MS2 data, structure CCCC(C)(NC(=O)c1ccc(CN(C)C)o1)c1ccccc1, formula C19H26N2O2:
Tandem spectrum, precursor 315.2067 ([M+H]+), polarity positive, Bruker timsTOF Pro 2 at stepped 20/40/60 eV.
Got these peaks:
strong (>30%): 124.0396 [C6H6NO2+] 157.0652 [C11H9O+]
medium (5-30%): 79.0180 [C5H3O+] 91.0544 96.0446 [C5H6NO+] 105.0701 [C8H9+] 270.1495 [C17H20NO2+]
